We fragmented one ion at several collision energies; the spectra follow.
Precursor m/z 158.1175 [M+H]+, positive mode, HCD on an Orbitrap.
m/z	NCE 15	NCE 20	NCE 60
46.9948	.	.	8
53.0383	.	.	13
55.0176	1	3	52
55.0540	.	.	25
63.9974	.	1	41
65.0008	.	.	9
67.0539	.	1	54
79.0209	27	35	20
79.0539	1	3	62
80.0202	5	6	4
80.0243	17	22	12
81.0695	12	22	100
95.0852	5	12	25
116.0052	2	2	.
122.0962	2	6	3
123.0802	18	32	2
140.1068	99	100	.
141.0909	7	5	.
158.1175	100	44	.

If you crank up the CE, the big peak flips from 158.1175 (C8H16NO2+) to 81.0695 (C6H9+).
1. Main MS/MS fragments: 140.1068 C8H14NO+, 123.0802 C8H11O+, 95.0852 C7H11+, 81.0695 C6H9+, 79.0539 C6H7+, 67.0539 C5H7+, 55.0540 C4H7+, 55.0176 C3H3O+
2. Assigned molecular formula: C8H15NO2
3. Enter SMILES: C(N)C1(CC(=O)O)CCCC1
4. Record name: Gababutin
